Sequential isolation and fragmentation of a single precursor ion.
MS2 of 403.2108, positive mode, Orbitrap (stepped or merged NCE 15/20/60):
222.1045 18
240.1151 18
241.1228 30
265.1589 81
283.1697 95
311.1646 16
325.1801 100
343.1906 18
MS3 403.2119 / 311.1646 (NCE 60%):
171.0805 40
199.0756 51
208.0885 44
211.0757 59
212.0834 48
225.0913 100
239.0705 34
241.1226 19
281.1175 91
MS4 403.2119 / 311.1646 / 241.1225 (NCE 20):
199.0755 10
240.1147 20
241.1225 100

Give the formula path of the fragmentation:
C23H31O6+, minus C3H8O3 gives C20H23O3+, minus C4H6O gives C16H17O2+
- In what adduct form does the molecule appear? [M+H-H2O]+
- Write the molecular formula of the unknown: C23H32O7
- Class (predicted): Lipids and lipid-like molecules > Prenol lipids > Diterpenoids
- Canonical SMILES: COC(=O)C1(C)CCC(O)C2(C)c3c(O)cc(C(C)C)cc3C(O)C(OC(C)=O)C12
